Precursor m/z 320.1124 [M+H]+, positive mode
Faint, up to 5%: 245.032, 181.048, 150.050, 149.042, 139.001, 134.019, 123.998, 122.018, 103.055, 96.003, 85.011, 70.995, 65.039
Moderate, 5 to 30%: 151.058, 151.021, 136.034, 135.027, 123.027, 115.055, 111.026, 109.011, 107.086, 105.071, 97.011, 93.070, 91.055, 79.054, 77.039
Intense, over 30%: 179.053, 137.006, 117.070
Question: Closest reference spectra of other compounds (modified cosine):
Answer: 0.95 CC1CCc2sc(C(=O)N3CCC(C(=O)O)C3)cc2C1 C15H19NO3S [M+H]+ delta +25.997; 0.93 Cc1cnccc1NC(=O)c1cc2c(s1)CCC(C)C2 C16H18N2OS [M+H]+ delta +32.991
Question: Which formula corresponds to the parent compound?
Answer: C17H18FNO2S
Question: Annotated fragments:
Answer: 179.053 C10H11OS+; 137.006 C7H5OS+; 136.034 C8H8S+; 135.027 C8H7S+; 109.011 C6H5S+; 97.011 C5H5S+; 91.055 C7H7+; 79.054 C6H7+
Question: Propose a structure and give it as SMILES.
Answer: COc1cccc(F)c1NC(=O)c1cc2c(s1)CCC(C)C2
Question: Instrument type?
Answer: Bruker timsTOF Pro 2
Question: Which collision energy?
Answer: 60 eV
Question: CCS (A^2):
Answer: 172.5
